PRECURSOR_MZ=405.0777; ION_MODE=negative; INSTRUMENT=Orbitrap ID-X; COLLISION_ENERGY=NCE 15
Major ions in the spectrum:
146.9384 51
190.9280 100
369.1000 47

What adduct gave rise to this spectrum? [M+Cl]-
What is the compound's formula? C20H19ClN2O3
Precursor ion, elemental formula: C20H19Cl2N2O3-
Can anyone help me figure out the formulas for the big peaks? 369.1000 C20H18ClN2O3-
What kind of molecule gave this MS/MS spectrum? Anilides
Annotation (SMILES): COc1ccc(NC(=O)c2ccc(NC3=C(C)C(=O)CC3)c(Cl)c2)cc1
